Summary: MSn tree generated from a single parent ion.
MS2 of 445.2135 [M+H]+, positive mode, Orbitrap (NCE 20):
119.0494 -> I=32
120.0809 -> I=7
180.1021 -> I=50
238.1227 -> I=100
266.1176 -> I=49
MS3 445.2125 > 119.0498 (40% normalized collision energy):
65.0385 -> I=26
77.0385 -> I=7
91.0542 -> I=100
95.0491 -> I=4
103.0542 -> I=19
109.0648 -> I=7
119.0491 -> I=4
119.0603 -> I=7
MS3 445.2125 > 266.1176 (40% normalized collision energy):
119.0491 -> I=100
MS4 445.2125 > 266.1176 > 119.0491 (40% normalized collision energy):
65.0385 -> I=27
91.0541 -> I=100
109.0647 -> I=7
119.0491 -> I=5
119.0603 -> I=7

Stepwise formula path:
C27H29N2O4+ -(C19H22N2O3)-> C8H7O+
C27H29N2O4+ -(C10H13NO2)-> C17H16NO2+ -(C9H9NO)-> C8H7O+
formula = C27H28N2O4
smiles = COC(=O)C(Cc1ccccc1)NC(=O)C(Cc1ccccc1)NC(=O)c1ccc(C)cc1
